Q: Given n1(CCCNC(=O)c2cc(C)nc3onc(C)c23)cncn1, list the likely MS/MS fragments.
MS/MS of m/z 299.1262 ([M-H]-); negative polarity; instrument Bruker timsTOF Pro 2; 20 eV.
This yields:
strong (>30%): 106.030 147.056 [C8H7N2O-] 299.127 [C14H15N6O2-]
medium (5-30%): 68.026 [C2H2N3-] 151.063 [C6H7N4O-] 272.115
